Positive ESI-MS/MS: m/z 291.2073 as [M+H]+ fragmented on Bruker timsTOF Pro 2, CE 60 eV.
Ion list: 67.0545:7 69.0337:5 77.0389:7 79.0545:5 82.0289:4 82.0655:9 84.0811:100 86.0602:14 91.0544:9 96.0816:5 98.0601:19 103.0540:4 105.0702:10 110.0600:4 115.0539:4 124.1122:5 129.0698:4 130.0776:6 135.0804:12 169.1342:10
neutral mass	290.1994
precursor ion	C17H27N2O2+
fragments	135.0804 C9H11O+, 105.0702 C8H9+, 98.0601 C5H8NO+, 86.0602 C4H8NO+, 84.0811 C5H10N+
diagnostic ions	84.0811 = tetrahydropyridinium (piperidine type); 77.0389 = phenyl
formula	C17H26N2O2
rdbe	6
groups	amide; primary amine; benzene ring; piperidine
smiles	Cc1ccc(OCCCC(=O)N2CCCC(N)C2)cc1C
name	1-(3-aminopiperidin-1-yl)-4-(3,4-dimethylphenoxy)butan-1-one
